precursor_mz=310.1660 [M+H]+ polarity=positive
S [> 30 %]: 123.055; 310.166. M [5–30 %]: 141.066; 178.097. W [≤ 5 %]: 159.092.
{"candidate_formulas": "C13H24FNO6 (-0.1 ppm), C17H27NS2 (+0.7 ppm), C17H19N5O (-0.8 ppm), C9H23N7O3S (+1.3 ppm), C12H19F4N5 (+3.4 ppm); 11 CHNOPSFCl formulas within 5 ppm", "formula": "C17H19N5O", "smiles": "Cc1cc(C(=O)N2CC(n3c(C)nc4ccccc43)C2)nn1C", "instrument": "Orbitrap ID-X", "collision_energy": "NCE 20"}
